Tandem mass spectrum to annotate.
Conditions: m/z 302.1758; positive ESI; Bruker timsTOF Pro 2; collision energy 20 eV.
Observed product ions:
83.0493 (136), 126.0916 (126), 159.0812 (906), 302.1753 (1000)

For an [M+H]+ ion, the uncharged species has mass 302.1758 - 1.0073 = 301.1685 Da.
Of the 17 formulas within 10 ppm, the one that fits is C18H23NO3 (+2.4 ppm, RDBE 8).
Fragment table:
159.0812 C11H11O+, loss of C7H13NO2
126.0916 C7H12NO+, loss of C11H12O2
83.0493 C5H7O+, loss of C13H17NO2
Suggested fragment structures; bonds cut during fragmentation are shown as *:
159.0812 *C(=O)c1cccc2c1CCCC2
83.0493 *CC1(*)CCOC1
Spectrum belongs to 9-(5,6,7,8-tetrahydronaphthalene-1-carbonyl)-2,6-dioxa-9-azaspiro[4.5]decane (C18H23NO3); structure given as O=C(c1cccc2c1CCCC2)N1CCOC2(CCOC2)C1.
